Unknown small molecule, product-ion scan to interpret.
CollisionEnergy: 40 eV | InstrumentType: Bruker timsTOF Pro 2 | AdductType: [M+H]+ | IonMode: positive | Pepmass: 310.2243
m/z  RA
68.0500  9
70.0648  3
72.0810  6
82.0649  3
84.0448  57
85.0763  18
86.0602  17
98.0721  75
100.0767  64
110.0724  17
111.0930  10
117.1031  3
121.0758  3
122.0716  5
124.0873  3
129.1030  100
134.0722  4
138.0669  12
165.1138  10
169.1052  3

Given [M+H]+, one obtains M = 310.2243 - 1.0073 = 309.2170 Da.
Note: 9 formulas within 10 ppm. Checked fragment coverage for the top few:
C15H27N5O2 +1.8 ppm, 99%
C12H28FN5O3 -1.9 ppm, 62%
C13H32N3O3P -3.6 ppm, 60%
Formula C15H27N5O2 matches the most product ion signal (+1.8 ppm, 5 rings plus double bonds).
Interpretation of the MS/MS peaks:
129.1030 C6H13N2O+, loss of C9H15N3O
110.0724 C5H8N3+, loss of C10H20N2O2
100.0767 C5H10NO+, loss of C10H18N4O
98.0721 C4H8N3+, loss of C11H20N2O2
86.0602 C4H8NO+, loss of C11H20N4O
85.0763 C4H9N2+, loss of C11H19N3O2
84.0448 C4H6NO+, loss of C11H22N4O
Proposed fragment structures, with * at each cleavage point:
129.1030 *CN(C)C1CNCC1O
98.0721 *Nc1cc(C)nn1*
86.0602 *C1CNCC1O
84.0448 *C1CNCC1O
Formula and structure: C15H27N5O2; Cc1cc(NC(=O)CN(C)C2CNCC2O)n(C(C)(C)C)n1
